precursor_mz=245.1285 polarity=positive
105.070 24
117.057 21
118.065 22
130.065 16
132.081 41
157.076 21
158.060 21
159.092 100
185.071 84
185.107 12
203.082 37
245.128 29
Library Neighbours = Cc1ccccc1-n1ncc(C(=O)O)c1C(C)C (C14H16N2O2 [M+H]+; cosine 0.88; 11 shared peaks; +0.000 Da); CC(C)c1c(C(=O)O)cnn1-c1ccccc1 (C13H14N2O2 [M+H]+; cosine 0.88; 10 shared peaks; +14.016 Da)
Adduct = [M+H]+
Candidate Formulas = C14H16N2O2 (+0.2 ppm), C6H18ClFN6O (-1.0 ppm), C9H17ClN6 (+3.7 ppm); 7 CHNOPSFCl formulas within 5 ppm
Formula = C14H16N2O2
Fragments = 203.082 C11H11N2O2+, 185.107 C12H13N2+, 185.071 C11H9N2O+, 159.092 C10H11N2+, 157.076 C10H9N2+
Neutral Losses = C3H6 (propene) to 203.082
Smiles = Cc1ccc(-n2ncc(C(=O)O)c2C(C)C)cc1
Instrument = Orbitrap ID-X
Collision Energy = NCE 45
